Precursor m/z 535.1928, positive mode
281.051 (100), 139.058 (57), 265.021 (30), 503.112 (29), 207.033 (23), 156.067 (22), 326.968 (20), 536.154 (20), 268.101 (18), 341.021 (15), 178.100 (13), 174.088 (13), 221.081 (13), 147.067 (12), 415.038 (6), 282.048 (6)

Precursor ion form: [2M+H]+. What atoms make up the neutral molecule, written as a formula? C13H17NO3S. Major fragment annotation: 268.101 C13H18NO3S+; 156.067 C7H10NO3+; 139.058 C8H11S+. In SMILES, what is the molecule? O=C(O)C1CC1C(=O)NC(C)c1cc(C)sc1C. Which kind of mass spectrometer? Bruker timsTOF Pro 2. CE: stepped 20/40/60 eV. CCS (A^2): 217.8.
